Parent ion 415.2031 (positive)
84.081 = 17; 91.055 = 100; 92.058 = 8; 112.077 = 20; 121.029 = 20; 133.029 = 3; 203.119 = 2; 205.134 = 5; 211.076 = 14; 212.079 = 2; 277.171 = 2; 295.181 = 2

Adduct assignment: [M+H]+. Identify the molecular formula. C26H26N2O3. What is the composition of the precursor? C26H27N2O3+. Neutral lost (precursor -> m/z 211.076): C12H16N2O. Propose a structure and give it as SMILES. O=C(Nc1ccccc1)C1CCN(C(=O)c2ccccc2OCc2ccccc2)CC1. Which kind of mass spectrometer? Bruker timsTOF Pro 2. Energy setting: 40 eV. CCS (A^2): 202.9.
